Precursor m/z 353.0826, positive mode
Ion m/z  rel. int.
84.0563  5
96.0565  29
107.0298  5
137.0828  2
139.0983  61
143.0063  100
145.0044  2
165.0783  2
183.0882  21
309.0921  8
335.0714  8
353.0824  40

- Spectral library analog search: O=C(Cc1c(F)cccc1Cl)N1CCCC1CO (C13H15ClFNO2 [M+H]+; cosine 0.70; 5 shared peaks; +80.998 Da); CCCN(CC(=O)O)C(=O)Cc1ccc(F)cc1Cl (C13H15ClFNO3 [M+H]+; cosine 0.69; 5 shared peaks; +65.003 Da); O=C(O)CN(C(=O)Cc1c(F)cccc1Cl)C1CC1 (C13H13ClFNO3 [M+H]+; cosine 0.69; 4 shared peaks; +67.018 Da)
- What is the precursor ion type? [M+H]+
- What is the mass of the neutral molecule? 352.0738
- Candidate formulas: C17H18Cl2N2O2 (+2.2 ppm), C8H16F4N6OS2 (-2.8 ppm), C15H14ClFN4O3 (+4.2 ppm), C9H19ClF2N4O4S (-8.6 ppm); 137 CHNOPSFCl formulas within 10 ppm
- Which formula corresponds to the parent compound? C15H14ClFN4O3
- Elemental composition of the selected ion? C15H15ClFN4O3+
- Candidate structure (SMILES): C(=O)(O)C1Cn2c(C)nnc2CN1C(=O)Cc1c(F)cccc1Cl
- Which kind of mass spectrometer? Bruker timsTOF Pro 2
- Which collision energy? 20/40/60 eV combined
- Collision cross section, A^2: 176.9
